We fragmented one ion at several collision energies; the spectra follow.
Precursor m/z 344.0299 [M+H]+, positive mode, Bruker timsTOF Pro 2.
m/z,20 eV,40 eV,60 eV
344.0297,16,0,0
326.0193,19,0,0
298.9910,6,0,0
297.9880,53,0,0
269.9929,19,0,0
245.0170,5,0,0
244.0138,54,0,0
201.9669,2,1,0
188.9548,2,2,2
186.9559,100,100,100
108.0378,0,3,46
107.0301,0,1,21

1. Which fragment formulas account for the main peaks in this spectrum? 326.0193 C14H14BrFNO2+, 297.9880 C12H10BrFNO2+, 269.9929 C11H10BrFNO+, 244.0138 C10H12BrFN+, 186.9559 C7H5BrF+, 108.0378 C7H5F+, 107.0301 C7H4F+
2. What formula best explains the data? C14H15BrFNO3
3. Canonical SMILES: O=C(C(C)C(=O)O)N(Cc1cc(Br)ccc1F)C1CC1
